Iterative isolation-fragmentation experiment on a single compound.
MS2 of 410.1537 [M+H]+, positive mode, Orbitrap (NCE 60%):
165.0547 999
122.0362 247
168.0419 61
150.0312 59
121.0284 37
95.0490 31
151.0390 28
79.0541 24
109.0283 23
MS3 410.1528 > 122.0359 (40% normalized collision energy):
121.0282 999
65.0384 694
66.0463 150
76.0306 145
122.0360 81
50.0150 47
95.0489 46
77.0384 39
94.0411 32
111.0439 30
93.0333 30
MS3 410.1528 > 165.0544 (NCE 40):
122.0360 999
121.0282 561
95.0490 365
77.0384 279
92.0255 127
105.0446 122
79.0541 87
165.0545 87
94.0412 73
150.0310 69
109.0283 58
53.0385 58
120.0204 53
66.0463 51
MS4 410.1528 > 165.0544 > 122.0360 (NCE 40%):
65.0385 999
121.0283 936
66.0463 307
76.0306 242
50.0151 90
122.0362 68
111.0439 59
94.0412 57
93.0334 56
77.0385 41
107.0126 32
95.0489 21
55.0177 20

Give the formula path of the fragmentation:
C22H24N3O3S+ -(C15H18N3OS)-> C7H6O2+
C22H24N3O3S+ -(C13H15N3S)-> C9H9O3+ -(C2H3O)-> C7H6O2+
- What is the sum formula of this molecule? C22H23N3O3S
- What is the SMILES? COc1cccc(C(=O)Nc2c3c(nn2-c2cc(C)cc(C)c2)CSC3)c1OC
